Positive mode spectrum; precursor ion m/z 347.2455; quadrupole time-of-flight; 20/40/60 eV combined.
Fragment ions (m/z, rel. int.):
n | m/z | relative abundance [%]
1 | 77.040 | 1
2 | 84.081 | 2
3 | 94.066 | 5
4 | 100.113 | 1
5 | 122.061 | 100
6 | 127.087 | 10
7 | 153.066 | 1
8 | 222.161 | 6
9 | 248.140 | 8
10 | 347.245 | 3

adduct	[M+H]+
fragments	248.140 C13H18N3O2+; 222.161 C12H20N3O+; 127.087 C6H11N2O+; 122.061 C7H8NO+; 94.066 C6H8N+
formula	C19H30N4O2
smiles	Cc1ccc(C(=O)N2CCC(NC(=O)NC3CCCCC3)CC2)n1C
